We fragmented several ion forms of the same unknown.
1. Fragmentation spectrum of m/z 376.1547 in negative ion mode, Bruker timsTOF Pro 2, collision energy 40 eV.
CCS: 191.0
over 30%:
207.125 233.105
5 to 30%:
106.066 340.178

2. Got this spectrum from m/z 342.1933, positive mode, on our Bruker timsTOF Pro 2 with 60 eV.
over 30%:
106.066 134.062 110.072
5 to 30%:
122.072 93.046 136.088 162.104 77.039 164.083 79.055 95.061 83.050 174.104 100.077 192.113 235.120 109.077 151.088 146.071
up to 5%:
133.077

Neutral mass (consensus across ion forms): 341.1853 from 376.1547 as [M+Cl]-, 341.1860 from 342.1933 as [M+H]+
Q: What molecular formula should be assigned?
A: C18H23N5O2
Q: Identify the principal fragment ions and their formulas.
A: from the [M+Cl]- precursor, 340.178 C18H22N5O2-, 207.125 C10H15N4O-, 106.066 C7H8N-
Q: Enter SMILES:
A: Cc1nccc(NC2COCCC2NC(=O)Cc2cnccc2C)n1
